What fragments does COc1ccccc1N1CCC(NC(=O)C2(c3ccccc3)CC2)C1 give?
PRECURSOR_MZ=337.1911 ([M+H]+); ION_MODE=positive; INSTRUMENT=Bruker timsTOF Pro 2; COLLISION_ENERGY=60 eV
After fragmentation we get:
dominant (>30%) at m/z 115.055 [C9H7+]	117.070 [C9H9+]	91.055 [C7H7+].
intermediate (5-30%) at m/z 133.053 [C8H7NO+]	120.045 [C7H6NO+]	160.076 [C10H10NO+]	121.052 [C7H7NO+].
minor (<5%) at m/z 105.058 [C7H7N+]	146.061 [C9H8NO+]	136.076 [C8H10NO+]	77.039 [C6H5+].
CCS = 185.1
